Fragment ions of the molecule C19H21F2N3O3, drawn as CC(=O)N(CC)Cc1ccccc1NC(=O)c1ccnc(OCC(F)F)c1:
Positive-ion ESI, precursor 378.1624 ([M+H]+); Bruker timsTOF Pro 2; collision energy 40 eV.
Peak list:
92.0496 3
132.0448 29
154.0657 6
158.0418 5
172.0584 14
181.0770 10
186.0367 23
197.0718 3
198.0794 4
209.0720 20
226.0746 16
263.1002 3
271.0886 5
273.0845 7
274.0761 5
291.0950 100
